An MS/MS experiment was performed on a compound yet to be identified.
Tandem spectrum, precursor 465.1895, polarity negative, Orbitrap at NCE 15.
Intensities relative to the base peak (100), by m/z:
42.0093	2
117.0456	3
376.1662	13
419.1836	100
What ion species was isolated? [M+HCOO]-
What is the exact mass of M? 420.1910
Which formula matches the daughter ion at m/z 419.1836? C22H23N6O3-
Mass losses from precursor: CH2O2 (formic acid from the adduct) to 419.1836
Formula: C22H24N6O3
How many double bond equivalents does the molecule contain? 14
What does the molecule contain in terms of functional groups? amide; lactam; methoxy; benzene ring
SMILES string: COc1ccc(C2C(C(=O)NCc3nnnn3-c3ccccc3)CCC(=O)N2C)cc1
